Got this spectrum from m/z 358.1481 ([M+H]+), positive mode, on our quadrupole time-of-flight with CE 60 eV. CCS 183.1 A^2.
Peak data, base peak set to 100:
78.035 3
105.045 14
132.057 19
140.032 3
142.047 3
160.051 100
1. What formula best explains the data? C18H17F2N5O
2. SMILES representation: Cc1ccn2ncc(C(=O)NC3CCN(c4ccc(F)cc4F)C3)c2n1
